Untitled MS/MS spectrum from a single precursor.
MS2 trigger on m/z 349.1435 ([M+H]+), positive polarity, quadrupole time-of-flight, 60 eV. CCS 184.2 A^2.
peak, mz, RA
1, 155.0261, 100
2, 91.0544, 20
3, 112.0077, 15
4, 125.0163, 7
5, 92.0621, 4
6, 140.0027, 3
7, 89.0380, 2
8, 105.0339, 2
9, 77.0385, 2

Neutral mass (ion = [M+H]+): 349.1435 - 1.0073 = 348.1362 Da.
82 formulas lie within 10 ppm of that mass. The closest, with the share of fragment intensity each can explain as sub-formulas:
C10H21ClN10S +0.7 ppm, 100%
C12H18F2N6O4 +1.3 ppm, 100%
C15H20N6O2S -1.8 ppm, 100%
C17H21ClN4O2 +2.6 ppm, 100%
Candidates C17H21ClN4O2 and C10H21ClN10S explain the spectrum equally; C17H21ClN4O2 is correct (+2.6 ppm, RDBE 9).
The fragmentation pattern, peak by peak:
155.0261 C8H8ClO+, loss of C9H14N4O
125.0163 C7H6Cl+, loss of C10H16N4O2; chlorobenzyl
112.0077 C6H5Cl+, loss of C11H17N4O2
92.0621 C7H8+, loss of C10H14ClN4O2
91.0544 C7H7+, loss of C10H15ClN4O2; benzyl/tropylium
Substructure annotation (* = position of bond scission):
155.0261 *Cc1ccc(OC)cc1Cl
125.0163 *Cc1ccc(*)cc1Cl
112.0077 *c1ccc(*)c(Cl)c1
The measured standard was 2-{4-[(2-chloro-4-methoxyphenyl)methyl]piperazin-1-yl}-4-methoxypyrimidine (C17H21ClN4O2), SMILES COc1ccc(CN2CCN(c3nccc(OC)n3)CC2)c(Cl)c1.
